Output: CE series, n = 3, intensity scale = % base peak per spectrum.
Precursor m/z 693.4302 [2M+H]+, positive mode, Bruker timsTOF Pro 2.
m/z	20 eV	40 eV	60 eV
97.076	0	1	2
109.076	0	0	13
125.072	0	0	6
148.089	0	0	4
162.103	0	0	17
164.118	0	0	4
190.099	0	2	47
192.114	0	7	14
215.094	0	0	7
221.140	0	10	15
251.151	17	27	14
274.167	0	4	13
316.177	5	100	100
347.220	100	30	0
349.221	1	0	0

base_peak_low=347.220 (C17H27N6O2+); base_peak_high=316.177 (C16H22N5O2+)
What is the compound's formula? C17H26N6O2. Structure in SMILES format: Cc1c(C2C(NCc3noc(C(C)(C)C)n3)CC(=O)N2C)cnn1C.
